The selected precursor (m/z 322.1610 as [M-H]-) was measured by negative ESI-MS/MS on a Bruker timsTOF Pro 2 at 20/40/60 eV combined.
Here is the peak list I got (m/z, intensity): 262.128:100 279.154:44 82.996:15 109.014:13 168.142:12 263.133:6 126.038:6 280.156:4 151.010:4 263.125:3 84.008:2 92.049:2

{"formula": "C16H25N3O2S", "smiles": "CC1CCC(C)(NC(=O)CC(NC(N)=O)c2cccs2)CC1"}
